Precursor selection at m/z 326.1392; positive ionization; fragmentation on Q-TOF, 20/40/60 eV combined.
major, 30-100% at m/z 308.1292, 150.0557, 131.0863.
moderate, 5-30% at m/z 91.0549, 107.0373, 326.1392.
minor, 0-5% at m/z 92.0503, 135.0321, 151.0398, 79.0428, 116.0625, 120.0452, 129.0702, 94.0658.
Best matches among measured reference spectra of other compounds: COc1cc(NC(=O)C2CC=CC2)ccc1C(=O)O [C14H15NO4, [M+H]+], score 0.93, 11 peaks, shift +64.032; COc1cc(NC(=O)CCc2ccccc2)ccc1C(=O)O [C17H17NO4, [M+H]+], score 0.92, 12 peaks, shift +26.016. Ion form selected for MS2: [M+H]+. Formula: C19H19NO4. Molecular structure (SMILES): COc1cc(NC(=O)C2CCCc3ccccc32)ccc1C(=O)O. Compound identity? 2-methoxy-4-(1,2,3,4-tetrahydronaphthalene-1-amido)benzoic acid.
